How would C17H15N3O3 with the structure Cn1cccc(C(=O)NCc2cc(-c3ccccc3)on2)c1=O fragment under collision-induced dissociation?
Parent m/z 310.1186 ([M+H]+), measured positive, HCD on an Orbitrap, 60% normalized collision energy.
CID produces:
154.0497 100
136.0392 50
130.0650 2
108.0441 4
105.0332 5
103.0540 2
96.0441 7
80.0491 8
53.0383 3
